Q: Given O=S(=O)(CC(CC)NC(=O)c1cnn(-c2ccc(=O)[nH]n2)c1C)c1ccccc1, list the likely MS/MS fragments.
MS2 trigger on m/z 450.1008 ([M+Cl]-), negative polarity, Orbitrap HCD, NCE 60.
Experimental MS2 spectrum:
dominant, >30%	141.0010 272.1146 218.0677 63.9619
intermediate, 5-30%	178.0979 244.0829 41.9981 258.0990 175.0620 155.0166 159.0919 216.1135 242.1043 147.0558 93.0340 144.0560
